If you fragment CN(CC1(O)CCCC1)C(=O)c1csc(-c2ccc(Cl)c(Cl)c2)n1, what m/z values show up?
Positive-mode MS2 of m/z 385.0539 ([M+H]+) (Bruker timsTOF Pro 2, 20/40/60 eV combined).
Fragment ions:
	pico 183.9724 intens. 14
	pico 227.9446 intens. 24 "C9H4Cl2NS+"
	pico 255.9394 intens. 100 "C10H4Cl2NOS+"
	pico 268.9712 intens. 13 "C11H7Cl2N2S+"
	pico 273.9502 intens. 12
	pico 286.9816 intens. 86 "C11H9Cl2N2OS+"
	pico 367.0435 intens. 55 "C17H17Cl2N2OS+"
